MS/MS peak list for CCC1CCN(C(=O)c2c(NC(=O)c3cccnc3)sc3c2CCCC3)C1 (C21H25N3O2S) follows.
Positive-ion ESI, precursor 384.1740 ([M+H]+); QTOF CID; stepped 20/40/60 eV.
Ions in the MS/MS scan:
- HIGH (above 30% of base peak): 100.1124 / 106.0292 / 285.0697
- MID (5-30%): 78.0339 / 287.0681
- LOW (below 5%): 384.1737
